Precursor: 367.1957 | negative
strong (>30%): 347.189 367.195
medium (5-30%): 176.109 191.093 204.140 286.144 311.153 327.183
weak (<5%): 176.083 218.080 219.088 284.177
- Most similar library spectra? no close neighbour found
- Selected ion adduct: [M-H]-
- Formula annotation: C18H26F2N4O2
- Ion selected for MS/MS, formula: C18H25F2N4O2-
- Annotated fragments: 347.189 C18H24FN4O2-, 327.183 C18H23N4O2-, 311.153 C17H19N4O2-, 204.140 C13H18NO-, 176.109 C11H14NO-
- Structure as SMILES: N(C(=O)C1CC(F)(F)CCC1(C)C)C1CC(C)N(c2cnn(C)c2)C1=O
- Instrument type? Bruker timsTOF Pro 2
- Collision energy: 20/40/60 eV combined
- Collision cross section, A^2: 191.8
